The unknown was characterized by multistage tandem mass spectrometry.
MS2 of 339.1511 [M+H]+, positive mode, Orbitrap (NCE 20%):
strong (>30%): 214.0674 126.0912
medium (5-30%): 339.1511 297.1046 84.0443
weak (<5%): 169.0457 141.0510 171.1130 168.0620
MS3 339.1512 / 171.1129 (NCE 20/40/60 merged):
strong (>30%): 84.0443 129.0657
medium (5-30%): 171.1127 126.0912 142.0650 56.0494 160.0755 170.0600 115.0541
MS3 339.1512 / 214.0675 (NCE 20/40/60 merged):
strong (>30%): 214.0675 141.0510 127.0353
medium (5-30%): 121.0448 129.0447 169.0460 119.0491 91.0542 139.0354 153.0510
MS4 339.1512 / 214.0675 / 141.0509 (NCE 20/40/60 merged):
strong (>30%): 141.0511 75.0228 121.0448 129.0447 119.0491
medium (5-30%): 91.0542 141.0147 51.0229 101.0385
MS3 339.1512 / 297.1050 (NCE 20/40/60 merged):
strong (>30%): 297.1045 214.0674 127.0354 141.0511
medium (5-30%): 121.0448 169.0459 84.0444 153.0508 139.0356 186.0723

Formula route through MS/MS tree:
C17H21F2N2O3+, minus C9H6F2O gives C8H15N2O2+
C17H21F2N2O3+, minus C7H11NO gives C10H10F2NO2+, minus C2H3NO2 gives C8H7F2+
C17H21F2N2O3+, minus C3H6 gives C14H15F2N2O3+
FORMULA: C17H20F2N2O3
NAME: (2S)-N-[3-(2,6-difluorophenyl)oxetan-3-yl]-5-oxo-1-(propan-2-yl)pyrrolidine-2-carboxamide
SMILES: CC(C)N1C(=O)CCC1C(=O)NC1(c2c(F)cccc2F)COC1
